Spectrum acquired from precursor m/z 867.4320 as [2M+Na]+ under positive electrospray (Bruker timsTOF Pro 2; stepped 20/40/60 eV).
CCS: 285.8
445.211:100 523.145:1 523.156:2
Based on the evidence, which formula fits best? C25H30N2O4
